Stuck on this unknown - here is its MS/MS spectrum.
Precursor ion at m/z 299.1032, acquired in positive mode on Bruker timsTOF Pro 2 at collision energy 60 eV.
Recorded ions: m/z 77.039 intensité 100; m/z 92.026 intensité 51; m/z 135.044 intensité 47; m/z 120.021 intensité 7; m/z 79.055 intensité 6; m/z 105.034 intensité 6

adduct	[M+H]+
diagnostic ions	135.044 = methylenedioxybenzyl or methoxybenzoyl, 105.034 = benzoyl, 77.039 = phenyl
formula	C16H14N2O4
smiles	COc1ccccc1C(=O)Nc1ccc2c(c1)OCC(=O)N2
